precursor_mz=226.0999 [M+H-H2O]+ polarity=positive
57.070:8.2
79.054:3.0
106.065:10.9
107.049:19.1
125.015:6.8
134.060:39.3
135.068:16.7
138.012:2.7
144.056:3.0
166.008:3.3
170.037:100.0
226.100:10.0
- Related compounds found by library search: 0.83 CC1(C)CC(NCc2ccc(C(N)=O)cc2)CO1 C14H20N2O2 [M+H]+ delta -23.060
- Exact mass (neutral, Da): 243.1026
- Possible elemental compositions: C7H15F2N3O4 (+0.5 ppm), C8H19FNO4P (-1.6 ppm), C12H18ClNO2 (+2.4 ppm), C10H17N3O2S (-3.9 ppm), C8H11F2N7 (-5.0 ppm); 8 CHNOPSFCl formulas within 5 ppm
- Chemical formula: C12H18ClNO2
- Which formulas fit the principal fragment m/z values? 170.037 C8H9ClNO+, 134.060 C8H8NO+, 107.049 C7H7O+
- Proposed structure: Oc1ccc(C(O)CNC(C)(C)C)c(Cl)c1
- Substance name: Hoku-81
- Instrument: Orbitrap ID-X
- Energy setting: merged NCE 20/30/60
